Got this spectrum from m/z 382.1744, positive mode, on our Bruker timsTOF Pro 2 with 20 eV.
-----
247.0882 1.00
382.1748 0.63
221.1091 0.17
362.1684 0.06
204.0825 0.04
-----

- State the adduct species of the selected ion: [M+H]+
- Enter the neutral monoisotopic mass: 381.1664
- Determine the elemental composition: C19H22F3N3O2
- Parent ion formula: C19H23F3N3O2+
- Main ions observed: 362.1684 C19H22F2N3O2+; 247.0882 C13H12FN2O2+
- Any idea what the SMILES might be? O=C(NCC1CCCC1(F)F)N1CCC(c2noc3cc(F)ccc23)CC1
- Identify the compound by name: N-[(2,2-difluorocyclopentyl)methyl]-4-(6-fluoro-1,2-benzoxazol-3-yl)piperidine-1-carboxamide
